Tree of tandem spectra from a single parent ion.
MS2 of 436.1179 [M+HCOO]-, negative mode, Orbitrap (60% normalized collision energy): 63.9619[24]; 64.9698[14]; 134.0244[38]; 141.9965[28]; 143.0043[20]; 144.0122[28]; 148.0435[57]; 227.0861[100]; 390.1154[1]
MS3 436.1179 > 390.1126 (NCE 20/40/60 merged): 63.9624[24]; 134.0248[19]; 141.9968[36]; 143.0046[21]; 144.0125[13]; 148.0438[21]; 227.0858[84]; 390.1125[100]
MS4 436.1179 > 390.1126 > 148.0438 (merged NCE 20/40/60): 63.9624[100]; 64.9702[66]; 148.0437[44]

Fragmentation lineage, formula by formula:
C19H22N3O7S- -(CH2O2)-> C18H20N3O5S- -(C13H10N2O3)-> C5H10NO2S-
1. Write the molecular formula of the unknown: C18H21N3O5S
2. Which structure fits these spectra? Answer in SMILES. Cn1cc(S(=O)(=O)N2CCCCC2)cc1C(=O)Nc1ccc2c(c1)OCO2
